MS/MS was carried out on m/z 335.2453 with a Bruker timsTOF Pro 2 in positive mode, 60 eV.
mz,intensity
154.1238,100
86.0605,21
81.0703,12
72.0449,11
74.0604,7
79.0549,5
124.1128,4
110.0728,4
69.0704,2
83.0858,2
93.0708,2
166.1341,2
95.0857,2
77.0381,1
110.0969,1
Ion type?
[M+H]+
exact_mass_neutral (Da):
334.2369
Can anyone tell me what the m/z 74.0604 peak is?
C3H8NO+
Candidate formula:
C18H30N4O2
Degree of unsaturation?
6
Compound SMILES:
Cn1nc(C(C)(C)C)cc1NC(=O)CN1CCOC2CCCCC21
